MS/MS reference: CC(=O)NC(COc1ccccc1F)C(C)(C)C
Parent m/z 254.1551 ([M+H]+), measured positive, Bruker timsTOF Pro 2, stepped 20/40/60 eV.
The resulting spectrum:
[212.1453, 100.0] [254.1563, 22.6] [142.1234, 20.7] [95.0304, 15.3] [100.1134, 14.6] [83.0867, 12.6] [139.0564, 12.2] [125.0409, 10.5] [97.0461, 7.7] [77.0400, 5.0] [75.0242, 4.3] [195.1191, 2.7]
CCS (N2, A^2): 159.3
